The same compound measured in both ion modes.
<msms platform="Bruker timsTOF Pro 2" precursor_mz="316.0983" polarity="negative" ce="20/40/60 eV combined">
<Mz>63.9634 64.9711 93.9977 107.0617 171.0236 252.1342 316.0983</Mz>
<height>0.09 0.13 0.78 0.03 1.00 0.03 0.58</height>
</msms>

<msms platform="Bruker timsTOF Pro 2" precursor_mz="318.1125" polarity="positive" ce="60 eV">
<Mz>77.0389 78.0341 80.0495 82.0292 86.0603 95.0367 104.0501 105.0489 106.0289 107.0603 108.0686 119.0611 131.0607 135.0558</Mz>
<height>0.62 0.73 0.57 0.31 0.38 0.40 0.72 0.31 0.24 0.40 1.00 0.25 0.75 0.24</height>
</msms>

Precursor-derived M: 317.1056 from 316.0983 as [M-H]-; 317.1052 from 318.1125 as [M+H]+.
1. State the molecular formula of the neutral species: C12H19N3O5S
2. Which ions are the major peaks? from the [M+H]+ precursor, 131.0607 C8H7N2+; 95.0367 C5H5NO+; 86.0603 C4H8NO+; 80.0495 C5H6N+; 78.0341 C5H4N+
3. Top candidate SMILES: n1cc(C(=O)NC(C)C(OC)OC)ccc1S(=O)(=O)NC
